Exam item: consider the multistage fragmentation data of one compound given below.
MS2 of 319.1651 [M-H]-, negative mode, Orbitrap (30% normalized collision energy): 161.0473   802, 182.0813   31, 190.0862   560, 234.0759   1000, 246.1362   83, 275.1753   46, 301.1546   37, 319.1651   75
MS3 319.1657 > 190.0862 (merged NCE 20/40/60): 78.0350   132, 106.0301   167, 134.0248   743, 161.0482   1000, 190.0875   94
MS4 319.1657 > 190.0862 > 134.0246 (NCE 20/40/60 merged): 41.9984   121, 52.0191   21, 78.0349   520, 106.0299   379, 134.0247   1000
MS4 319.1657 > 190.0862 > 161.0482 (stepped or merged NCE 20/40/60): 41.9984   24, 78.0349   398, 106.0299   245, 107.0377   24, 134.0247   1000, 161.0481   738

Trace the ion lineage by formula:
C17H23N2O4- -(C6H11NO2)-> C11H12NO2- -(C4H8)-> C7H4NO2-
C17H23N2O4- -(C6H11NO2)-> C11H12NO2- -(C2H5)-> C9H7NO2-
Formula: C17H24N2O4
Smiles: CCOc1ccc(NC(=O)CC(C(=O)O)N2CCCCC2)cc1
